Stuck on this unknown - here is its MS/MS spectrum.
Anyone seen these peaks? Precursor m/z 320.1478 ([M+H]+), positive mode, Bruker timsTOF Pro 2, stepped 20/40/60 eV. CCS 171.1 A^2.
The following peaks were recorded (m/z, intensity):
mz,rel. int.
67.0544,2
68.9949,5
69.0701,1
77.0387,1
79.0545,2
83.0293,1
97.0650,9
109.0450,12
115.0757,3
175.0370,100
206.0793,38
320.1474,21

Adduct [M+H]+ -> M = 320.1478 - 1.0073 = 319.1405 Da
36 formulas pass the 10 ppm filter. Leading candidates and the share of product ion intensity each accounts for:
C10H18FN7O4 +0.3 ppm, 97%
C15H20F3NO3 +3.1 ppm, 100%
C13H25N3O2S2 +5.3 ppm, 91%
C18H19F2NO2 +6.7 ppm, 97%
C10H19ClFN9 -9.6 ppm, 95%
C15H20F3NO3 or C10H18FN7O4? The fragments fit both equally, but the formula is C15H20F3NO3 (+3.1 ppm, RDBE 5).
Annotated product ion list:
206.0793 C9H11F3NO+, loss of C6H10O2
175.0370 C8H6F3O+, loss of C7H15NO2
115.0757 C6H11O2+, loss of C9H10F3NO
97.0650 C6H9O+, loss of C9H12F3NO2
68.9949 CF3+, loss of C14H21NO3
The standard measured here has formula C15H20F3NO3 and structure CN(Cc1ccc(OC(F)(F)F)cc1)C1(CO)CCOCC1.
